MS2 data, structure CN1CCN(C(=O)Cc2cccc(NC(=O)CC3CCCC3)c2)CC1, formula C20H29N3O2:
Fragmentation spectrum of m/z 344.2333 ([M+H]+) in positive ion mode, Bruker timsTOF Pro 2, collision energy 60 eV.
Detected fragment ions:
mass/charge    rel. int.      assignment
============================================
101.108        100            C5H13N2+
108.082        57             C7H10N+
106.066        47             C7H8N+
99.093         18             C5H11N2+
91.055         15             C7H7+
93.058         12             C6H7N+
79.055         11             C6H7+
81.070         10             C6H9+
83.086         8              C6H11+
77.039         8              C6H5+
134.061        7              C8H8NO+
133.053        6              C8H7NO+
109.065        6              C7H9O+
174.129        4              C12H16N+
301.192        3              C18H25N2O2+
148.077        3              C9H10NO+
120.081        3              C8H10N+
CCS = 184.4
